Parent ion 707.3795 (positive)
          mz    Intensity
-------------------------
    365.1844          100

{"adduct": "[2M+Na]+", "formula": "C20H26N2O3", "precursor_ion": "C40H52N4NaO6+", "instrument": "Bruker timsTOF Pro 2", "collision_energy": "20/40/60 eV combined", "ccs": "263.6"}
